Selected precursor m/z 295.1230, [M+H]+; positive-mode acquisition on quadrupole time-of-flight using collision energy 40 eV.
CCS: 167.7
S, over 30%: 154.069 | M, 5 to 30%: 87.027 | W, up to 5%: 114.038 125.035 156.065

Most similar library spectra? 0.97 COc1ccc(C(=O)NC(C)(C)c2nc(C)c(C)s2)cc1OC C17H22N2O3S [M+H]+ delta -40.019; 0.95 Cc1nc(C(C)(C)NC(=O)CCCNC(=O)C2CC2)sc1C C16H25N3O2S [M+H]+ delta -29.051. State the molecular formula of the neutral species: C13H18N4O2S. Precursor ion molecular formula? C13H19N4O2S+. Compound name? 1-[2-(4,5-dimethyl-1,3-thiazol-2-yl)propan-2-yl]-3-(5-methyl-1,2-oxazol-3-yl)urea. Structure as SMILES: Cc1cc(NC(=O)NC(C)(C)c2nc(C)c(C)s2)no1.
